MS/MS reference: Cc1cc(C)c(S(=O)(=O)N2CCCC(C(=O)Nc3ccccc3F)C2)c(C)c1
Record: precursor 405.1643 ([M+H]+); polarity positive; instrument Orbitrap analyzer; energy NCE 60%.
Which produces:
**tall** 119.085 [C9H11+] / 137.096
**medium** 147.091 / 91.054 / 82.065 [C5H8N+]
**short** 84.080 [C5H10N+] / 183.047 [C9H11O2S+] / 214.159 / 117.069 [C9H9+] / 83.072 [C5H9N+]
